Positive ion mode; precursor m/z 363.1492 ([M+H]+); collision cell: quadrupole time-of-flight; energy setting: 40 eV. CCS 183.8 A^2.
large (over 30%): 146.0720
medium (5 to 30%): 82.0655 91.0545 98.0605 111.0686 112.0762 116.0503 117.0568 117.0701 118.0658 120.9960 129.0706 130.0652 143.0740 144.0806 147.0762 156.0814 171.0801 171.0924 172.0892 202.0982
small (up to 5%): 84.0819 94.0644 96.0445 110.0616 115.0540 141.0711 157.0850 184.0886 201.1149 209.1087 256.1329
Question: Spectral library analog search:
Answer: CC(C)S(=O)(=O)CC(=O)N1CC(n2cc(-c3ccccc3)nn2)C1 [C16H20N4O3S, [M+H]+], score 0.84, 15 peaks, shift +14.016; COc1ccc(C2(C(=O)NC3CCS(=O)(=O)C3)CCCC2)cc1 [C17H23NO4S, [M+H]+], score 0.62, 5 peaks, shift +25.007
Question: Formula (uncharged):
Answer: C17H22N4O3S
Question: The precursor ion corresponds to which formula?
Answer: C17H23N4O3S+
Question: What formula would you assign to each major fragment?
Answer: 171.0924 C11H11N2+; 146.0720 C8H8N3+; 112.0762 C6H10NO+
Question: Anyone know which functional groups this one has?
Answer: amide; sulfone; benzene ring
Question: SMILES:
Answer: CC(C)S(=O)(=O)C(C)C(=O)N1CC(n2cc(-c3ccccc3)nn2)C1
